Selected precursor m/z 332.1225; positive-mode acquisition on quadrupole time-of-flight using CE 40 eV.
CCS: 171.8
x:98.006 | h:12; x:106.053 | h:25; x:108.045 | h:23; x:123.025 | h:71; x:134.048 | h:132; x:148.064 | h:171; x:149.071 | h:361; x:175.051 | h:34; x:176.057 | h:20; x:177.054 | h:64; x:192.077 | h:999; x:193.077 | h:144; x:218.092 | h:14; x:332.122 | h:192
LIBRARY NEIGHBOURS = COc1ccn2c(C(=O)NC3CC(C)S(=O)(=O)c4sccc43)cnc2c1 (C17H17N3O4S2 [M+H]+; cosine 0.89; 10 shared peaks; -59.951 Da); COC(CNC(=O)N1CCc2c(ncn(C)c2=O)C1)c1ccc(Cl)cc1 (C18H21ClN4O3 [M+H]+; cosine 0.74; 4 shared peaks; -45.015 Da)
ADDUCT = [M+H]+
NEUTRAL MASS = 331.1144
FORMULA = C14H16F3N3O3
GROUPS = amide; alcohol; methoxy; pyridine; imidazole; trifluoromethyl
SMILES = COc1ccn2c(C(=O)NC(C)(C)C(O)C(F)(F)F)cnc2c1
